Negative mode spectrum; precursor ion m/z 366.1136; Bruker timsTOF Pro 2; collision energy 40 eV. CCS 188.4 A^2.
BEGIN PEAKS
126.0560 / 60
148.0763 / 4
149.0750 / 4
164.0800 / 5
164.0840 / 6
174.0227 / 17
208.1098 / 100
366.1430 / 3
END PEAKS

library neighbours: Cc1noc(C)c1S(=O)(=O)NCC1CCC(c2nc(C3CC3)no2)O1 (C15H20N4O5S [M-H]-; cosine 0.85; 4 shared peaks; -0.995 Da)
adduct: [M-H]-
formula: C16H21N3O5S
fragments: 208.1098 C10H14N3O2-, 174.0227 C6H8NO3S-, 164.0840 C8H10N3O-, 148.0763 C9H10NO-
groups: sulfonamide; furan
smiles: Cc1cc(S(=O)(=O)NCC2CCC(c3nc(C4CC4)no3)O2)c(C)o1
